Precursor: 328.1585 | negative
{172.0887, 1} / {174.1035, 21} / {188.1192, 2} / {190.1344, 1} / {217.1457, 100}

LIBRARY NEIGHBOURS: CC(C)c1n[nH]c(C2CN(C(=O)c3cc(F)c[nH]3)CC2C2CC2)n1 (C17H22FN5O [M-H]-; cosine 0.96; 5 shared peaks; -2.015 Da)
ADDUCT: [M-H]-
NEUTRAL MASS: 329.1652
CANDIDATE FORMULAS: C19H24ClN3 (-0.3 ppm), C11H28ClN5O2S (+1.7 ppm), C17H20FN5O (+1.8 ppm), C20H19N5 (+5.3 ppm), C14H30ClFNO2P (-8.8 ppm); 35 CHNOPSFCl formulas within 10 ppm
FORMULA: C17H20FN5O
FRAGMENTS: 217.1457 C12H17N4-, 174.1035 C10H12N3-
NAME: 3-cyclopropyl-5-[(3R,4R)-4-cyclopropyl-1-(4-fluoro-1H-pyrrole-2-carbonyl)pyrrolidin-3-yl]-1H-1,2,4-triazole
SMILES: O=C(c1cc(F)c[nH]1)N1CC(c2nc(C3CC3)n[nH]2)C(C2CC2)C1
INSTRUMENT: Bruker timsTOF Pro 2
COLLISION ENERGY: 40 eV
CCS: 190.2
